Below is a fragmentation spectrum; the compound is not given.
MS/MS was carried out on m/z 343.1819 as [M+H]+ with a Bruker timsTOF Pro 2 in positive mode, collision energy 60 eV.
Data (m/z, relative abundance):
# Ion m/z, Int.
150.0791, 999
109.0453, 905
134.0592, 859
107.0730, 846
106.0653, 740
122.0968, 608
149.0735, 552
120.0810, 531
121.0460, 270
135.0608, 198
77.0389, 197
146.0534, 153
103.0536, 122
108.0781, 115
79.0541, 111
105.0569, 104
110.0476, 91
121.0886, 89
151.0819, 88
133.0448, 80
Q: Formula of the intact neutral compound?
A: C20H23FN2O2
Q: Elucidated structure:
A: CN(C)c1cccc(C(=O)NC2(c3cccc(F)c3)CCOCC2)c1
